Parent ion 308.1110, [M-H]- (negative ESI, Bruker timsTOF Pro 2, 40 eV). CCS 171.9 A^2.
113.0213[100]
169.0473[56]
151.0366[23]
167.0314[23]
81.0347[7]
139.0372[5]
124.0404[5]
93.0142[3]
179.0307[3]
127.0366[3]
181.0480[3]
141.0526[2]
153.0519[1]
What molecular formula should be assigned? C16H17F2NO3. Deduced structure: Cc1ccoc1C(=O)NCC(CO)Cc1ccc(F)c(F)c1.
